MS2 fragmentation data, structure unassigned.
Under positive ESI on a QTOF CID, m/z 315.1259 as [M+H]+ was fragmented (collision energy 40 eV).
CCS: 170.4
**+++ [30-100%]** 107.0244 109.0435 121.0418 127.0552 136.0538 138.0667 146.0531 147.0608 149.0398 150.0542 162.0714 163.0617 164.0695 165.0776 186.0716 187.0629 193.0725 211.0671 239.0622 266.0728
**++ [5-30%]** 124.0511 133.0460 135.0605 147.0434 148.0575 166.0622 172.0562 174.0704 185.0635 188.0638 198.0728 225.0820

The [M+H]+ assignment implies a neutral mass of 315.1259 - 1.0073 = 314.1186 Da.
Taking C16H15FN4O2 from the 45 candidates at 10 ppm (+2.3 ppm error, RDBE 11).
Fragment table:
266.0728 C15H9FN3O+, loss of CH7NO
193.0725 C8H9N4O2+, loss of C8H7F
165.0776 C7H9N4O+, loss of C9H7FO
149.0398 C9H6FO+, loss of C7H10N4O
147.0608 C10H8F+, loss of C6H8N4O2
146.0531 C10H7F+, loss of C6H9N4O2
109.0435 C7H6F+, loss of C9H10N4O2; fluorobenzyl
The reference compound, Cc1noc2ncnc(N3CC(O)CC3c3ccc(F)cc3)c12, has the formula C16H15FN4O2.
